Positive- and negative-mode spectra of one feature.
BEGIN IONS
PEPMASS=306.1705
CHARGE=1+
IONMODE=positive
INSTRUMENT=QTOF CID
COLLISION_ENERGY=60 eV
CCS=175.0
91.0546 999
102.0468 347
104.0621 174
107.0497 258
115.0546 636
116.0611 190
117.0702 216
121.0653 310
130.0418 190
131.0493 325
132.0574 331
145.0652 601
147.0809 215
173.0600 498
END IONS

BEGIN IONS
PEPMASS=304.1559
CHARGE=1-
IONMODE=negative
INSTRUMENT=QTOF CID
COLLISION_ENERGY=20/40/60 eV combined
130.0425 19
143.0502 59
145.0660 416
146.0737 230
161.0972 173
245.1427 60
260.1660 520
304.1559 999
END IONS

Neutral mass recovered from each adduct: 305.1632 from 306.1705 as [M+H]+, 305.1632 from 304.1559 as [M-H]-.
Formula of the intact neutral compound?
C17H23NO4
Fragment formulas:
from the [M+H]+ precursor, 173.0600 C11H9O2+; 145.0652 C10H9O+; 115.0546 C9H7+; 102.0468 C8H6+; 91.0546 C7H7+
Compound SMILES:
CCCCN1C(=O)CCC(C(=O)O)C1c1ccc(OC)cc1
